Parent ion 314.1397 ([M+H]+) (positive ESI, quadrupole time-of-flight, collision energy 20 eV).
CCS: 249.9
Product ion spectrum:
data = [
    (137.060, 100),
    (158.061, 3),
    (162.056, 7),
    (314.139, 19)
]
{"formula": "C18H19NO4", "groups": "carboxylic acid, amide, benzene ring, furan", "smiles": "O=C(O)CC1CN(C(=O)c2c(C)oc(C)c2C)c2ccccc21"}
